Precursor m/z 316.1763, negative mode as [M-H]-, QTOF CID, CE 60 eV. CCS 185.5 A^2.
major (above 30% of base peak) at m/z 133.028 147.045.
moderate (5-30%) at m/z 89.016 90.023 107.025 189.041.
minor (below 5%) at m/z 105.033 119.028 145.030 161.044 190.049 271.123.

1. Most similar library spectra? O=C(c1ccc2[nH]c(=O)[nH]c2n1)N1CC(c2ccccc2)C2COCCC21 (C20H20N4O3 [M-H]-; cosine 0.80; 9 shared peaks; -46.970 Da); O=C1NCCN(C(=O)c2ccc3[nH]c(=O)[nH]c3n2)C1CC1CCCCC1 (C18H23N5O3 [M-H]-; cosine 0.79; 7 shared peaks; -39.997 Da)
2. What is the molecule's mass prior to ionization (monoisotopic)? 317.1852
3. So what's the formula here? C16H23N5O2
4. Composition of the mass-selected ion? C16H22N5O2-
5. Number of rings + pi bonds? 8
6. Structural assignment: CN(C)C1(CNC(=O)c2ccc3[nH]c(=O)[nH]c3n2)CCCCC1
